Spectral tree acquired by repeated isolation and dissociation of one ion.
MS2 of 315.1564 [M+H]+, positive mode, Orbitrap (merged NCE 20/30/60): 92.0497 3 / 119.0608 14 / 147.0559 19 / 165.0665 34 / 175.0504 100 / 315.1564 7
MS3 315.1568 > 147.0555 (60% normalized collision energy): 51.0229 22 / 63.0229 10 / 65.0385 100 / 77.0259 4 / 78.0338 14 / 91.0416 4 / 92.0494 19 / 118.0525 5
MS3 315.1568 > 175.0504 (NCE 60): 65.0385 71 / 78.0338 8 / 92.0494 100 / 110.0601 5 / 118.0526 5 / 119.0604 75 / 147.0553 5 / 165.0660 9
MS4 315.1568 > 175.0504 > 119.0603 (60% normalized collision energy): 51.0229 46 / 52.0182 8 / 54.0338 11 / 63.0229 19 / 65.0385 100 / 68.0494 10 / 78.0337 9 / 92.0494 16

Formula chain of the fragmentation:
C15H19N6O2+ -(C7H12N4O)-> C8H7N2O+
C15H19N6O2+ -(C6H12N4)-> C9H7N2O2+ -(C2O2)-> C7H7N2+
- What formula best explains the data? C15H18N6O2
- Write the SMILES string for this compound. CC(C)c1n[nH]c(CNC(=O)c2ccc3[nH]c(=O)n(C)c3c2)n1
